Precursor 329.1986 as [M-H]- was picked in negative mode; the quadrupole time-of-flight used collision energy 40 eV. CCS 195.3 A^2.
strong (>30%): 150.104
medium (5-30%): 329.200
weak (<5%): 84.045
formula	C18H26N4O2
smiles	Cc1cc(NC(=O)C2CCN(C(=O)C3CC3)CC2)nc(C(C)C)n1
